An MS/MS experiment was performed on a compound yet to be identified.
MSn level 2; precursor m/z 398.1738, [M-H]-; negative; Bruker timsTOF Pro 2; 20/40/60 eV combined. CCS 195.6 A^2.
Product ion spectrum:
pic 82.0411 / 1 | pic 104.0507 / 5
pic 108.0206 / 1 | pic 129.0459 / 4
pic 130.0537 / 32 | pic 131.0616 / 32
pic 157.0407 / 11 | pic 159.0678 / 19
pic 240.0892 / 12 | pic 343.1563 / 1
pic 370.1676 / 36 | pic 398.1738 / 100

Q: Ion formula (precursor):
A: C22H20N7O-
Q: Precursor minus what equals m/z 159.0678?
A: C14H13N3O
Q: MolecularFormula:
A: C22H21N7O
Q: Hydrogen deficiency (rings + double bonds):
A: 16
Q: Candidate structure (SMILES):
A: O=C(Cc1ccc(-n2cnnn2)cc1)Nc1ccnn1C1CCCc2ccccc21
